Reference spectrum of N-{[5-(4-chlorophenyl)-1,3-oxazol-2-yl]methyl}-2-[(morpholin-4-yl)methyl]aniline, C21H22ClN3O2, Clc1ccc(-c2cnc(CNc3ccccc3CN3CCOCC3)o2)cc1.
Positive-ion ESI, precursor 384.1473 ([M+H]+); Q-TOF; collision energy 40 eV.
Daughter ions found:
mass/charge  rel. int.  annotation
117.058  5  C8H7N+
118.066  96  C8H8N+
125.016  10  C7H6Cl+
129.058  5  C9H7N+
157.077  10  C10H9N2+
158.084  5  C10H10N2+
180.021  100  C9H7ClNO+
297.080  45  C17H14ClN2O+
